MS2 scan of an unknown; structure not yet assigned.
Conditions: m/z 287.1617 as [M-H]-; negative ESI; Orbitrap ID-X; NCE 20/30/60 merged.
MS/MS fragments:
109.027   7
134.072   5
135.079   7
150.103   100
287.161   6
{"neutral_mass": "288.1699", "precursor_ion": "C14H19N6O-", "fragments": "150.103 C8H12N3-, 135.079 C7H9N3-, 134.072 C7H8N3-", "formula": "C14H20N6O", "rdbe": "8", "groups": "urea, pyrazole, pyrimidine", "smiles": "Cn1cc(CNC(=O)Nc2cnc(C(C)(C)C)nc2)cn1"}
